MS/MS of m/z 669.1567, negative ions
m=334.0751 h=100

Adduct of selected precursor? [2M-H]-. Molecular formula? C16H17NO5S. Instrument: Bruker timsTOF Pro 2. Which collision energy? 20 eV. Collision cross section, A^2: 252.7.
